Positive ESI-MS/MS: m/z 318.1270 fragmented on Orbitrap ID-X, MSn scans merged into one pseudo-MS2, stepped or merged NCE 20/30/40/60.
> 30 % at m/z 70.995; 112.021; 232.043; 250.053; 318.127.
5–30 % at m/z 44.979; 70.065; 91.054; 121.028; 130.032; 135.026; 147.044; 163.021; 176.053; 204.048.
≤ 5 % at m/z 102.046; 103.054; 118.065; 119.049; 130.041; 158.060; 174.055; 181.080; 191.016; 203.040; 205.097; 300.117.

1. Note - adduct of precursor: [M+H]+
2. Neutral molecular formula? C16H19N3O2S
3. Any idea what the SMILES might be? Cc1nc(COc2cccc(C(=O)NC3CCNC3)c2)cs1
